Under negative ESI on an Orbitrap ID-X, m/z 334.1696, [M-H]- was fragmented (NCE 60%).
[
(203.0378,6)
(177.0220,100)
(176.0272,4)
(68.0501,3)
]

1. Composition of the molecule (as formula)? C18H26ClN3O
2. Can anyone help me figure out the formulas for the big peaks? 203.0378 C11H8ClN2-, 177.0220 C9H6ClN2-, 176.0272 C10H7ClN-, 68.0501 C4H6N-
3. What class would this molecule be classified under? Quinolines and derivatives / Aminoquinolines and derivatives
4. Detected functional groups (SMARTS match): alcohol; tertiary amine; benzene ring; pyridine; aryl chloride
5. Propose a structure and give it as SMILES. CCN(CCO)CCCC(C)Nc1ccnc2cc(Cl)ccc12
6. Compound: Hydroxychloroquine
